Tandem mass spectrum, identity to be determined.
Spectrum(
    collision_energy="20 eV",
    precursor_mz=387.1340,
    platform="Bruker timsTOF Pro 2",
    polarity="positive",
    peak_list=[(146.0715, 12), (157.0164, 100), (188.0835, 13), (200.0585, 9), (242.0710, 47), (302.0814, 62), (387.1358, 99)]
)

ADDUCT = [M+H]+
FORMULA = C18H19ClN6O2
SMILES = C1COCC(c2ncnn2-c2ccccc2)N1C(=O)c1nn(C)c(C)c1Cl
NAME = 4-(4-chloro-1,5-dimethyl-1H-pyrazole-3-carbonyl)-3-(1-phenyl-1H-1,2,4-triazol-5-yl)morpholine
